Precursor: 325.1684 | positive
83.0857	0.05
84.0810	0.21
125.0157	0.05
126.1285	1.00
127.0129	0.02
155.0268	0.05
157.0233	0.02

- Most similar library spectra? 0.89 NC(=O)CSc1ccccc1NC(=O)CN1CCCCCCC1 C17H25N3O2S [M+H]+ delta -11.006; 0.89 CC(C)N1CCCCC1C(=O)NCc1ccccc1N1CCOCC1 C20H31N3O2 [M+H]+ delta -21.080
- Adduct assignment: [M+H]+
- Neutral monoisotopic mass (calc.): 324.1605
- Proposed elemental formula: C17H25ClN2O2
- Which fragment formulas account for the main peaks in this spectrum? 155.0268 C8H8ClO+, 126.1285 C8H16N+, 125.0157 C7H6Cl+, 84.0810 C5H10N+, 83.0857 C6H11+
- Which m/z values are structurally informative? 125.0157 = chlorobenzyl; 84.0810 = tetrahydropyridinium (piperidine type)
- Structure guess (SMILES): COc1ccc(Cl)cc1CNC(=O)CN1CCC(C)C(C)C1
- Instrument: Bruker timsTOF Pro 2
- Energy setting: 40 eV
- Collision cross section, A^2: 184.4
